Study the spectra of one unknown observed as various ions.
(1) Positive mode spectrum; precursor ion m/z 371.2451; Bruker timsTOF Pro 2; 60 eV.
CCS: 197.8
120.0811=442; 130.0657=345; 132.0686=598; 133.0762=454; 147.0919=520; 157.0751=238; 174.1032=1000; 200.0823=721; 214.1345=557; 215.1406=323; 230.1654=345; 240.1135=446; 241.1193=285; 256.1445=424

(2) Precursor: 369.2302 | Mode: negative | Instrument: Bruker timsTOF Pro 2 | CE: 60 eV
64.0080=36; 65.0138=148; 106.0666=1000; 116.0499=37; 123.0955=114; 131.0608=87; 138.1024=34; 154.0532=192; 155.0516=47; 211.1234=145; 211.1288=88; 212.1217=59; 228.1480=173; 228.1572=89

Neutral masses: 370.2378 from 371.2451 as [M+H]+, 370.2375 from 369.2302 as [M-H]-.
formula	C21H30N4O2
fragments	from the [M-H]- precursor, 228.1480 C14H18N3-, 211.1234 C14H15N2-, 154.0532 C10H6N2-, 106.0666 C7H8N-, 65.0138 C3HN2-
smiles	Cc1ccccc1-n1nc(C(C)(C)C)cc1NC(=O)NCC1CCC(O)C1
name	3-[3-tert-butyl-1-(2-methylphenyl)-1H-pyrazol-5-yl]-1-[(3-hydroxycyclopentyl)methyl]urea
